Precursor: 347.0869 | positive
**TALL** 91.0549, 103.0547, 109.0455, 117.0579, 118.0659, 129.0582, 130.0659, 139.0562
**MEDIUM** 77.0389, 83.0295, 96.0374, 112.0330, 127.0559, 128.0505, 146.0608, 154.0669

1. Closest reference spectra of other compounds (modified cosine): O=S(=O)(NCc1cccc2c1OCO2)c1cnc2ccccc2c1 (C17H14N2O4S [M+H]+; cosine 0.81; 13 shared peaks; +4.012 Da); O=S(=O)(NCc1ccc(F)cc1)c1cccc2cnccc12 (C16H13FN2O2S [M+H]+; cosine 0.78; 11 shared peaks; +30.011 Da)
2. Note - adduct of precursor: [M+H]+
3. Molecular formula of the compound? C17H15FN2O3S
4. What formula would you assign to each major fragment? 139.0562 C8H8FO+; 109.0455 C7H6F+; 103.0547 C8H7+; 83.0295 C5H4F+; 77.0389 C6H5+
5. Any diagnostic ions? 109.0455 = fluorobenzyl; 77.0389 = phenyl
6. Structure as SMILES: c12ccccc1cc(S(=O)(=O)NCc1cc(F)cc(OC)c1)cn2
7. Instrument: Bruker timsTOF Pro 2
8. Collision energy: 60 eV
9. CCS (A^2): 170.0
